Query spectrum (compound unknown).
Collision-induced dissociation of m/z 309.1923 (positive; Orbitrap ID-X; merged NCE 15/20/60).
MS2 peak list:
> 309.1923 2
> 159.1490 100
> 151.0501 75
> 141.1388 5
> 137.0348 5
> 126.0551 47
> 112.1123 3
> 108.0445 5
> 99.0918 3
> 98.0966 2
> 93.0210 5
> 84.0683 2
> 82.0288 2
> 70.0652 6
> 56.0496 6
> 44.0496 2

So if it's [M+H]+, the molecule itself is 309.1923 - 1.0073 = 308.1850 Da.
Candidates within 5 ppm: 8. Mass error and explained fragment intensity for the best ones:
C15H24N4O3 +0.6 ppm, 100%
C12H25FN4O4 -3.1 ppm, 50%
C10H25ClN8O +3.4 ppm, 50%
C9H25N8O2P +3.9 ppm, 66%
C13H29N2O4P -4.8 ppm, 48%
Note: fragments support C15H24N4O3 best. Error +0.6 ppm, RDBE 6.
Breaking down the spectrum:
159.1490 C8H19N2O+, loss of C7H6N2O2
151.0501 C7H7N2O2+, loss of C8H18N2O
141.1388 C8H17N2+, loss of C7H8N2O3
137.0348 C6H5N2O2+, loss of C9H20N2O
108.0445 C6H6NO+, loss of C9H19N3O2
93.0210 C5H3NO+, loss of C10H22N3O2
70.0652 C4H8N+, loss of C11H17N3O3
56.0496 C3H6N+, loss of C12H19N3O3
Observed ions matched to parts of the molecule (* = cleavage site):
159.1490 *N1CCN(CC(O)CC)CC1
151.0501 *C(=O)Nc1cccc(OC)n1
141.1388 *C(CC)CN1CCN(*)CC1
137.0348 *Oc1cccc(NC(*)=O)n1
Hence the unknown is CCC(O)CN1CCN(C(=O)Nc2cccc(OC)n2)CC1, corresponding to C15H24N4O3.
